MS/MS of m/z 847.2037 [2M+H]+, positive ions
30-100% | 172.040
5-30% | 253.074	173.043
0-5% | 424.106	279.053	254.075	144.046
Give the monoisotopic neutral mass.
423.0977
Composition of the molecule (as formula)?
C18H16F3N5O2S
Precursor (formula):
C36H33F6N10O4S2+
Translate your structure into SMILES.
O=C(c1c[nH]c(=O)c2ccccc12)N1CCCN(c2nnc(C(F)(F)F)s2)CC1
Instrument:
Bruker timsTOF Pro 2
CE:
60 eV
Collision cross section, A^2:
252.2
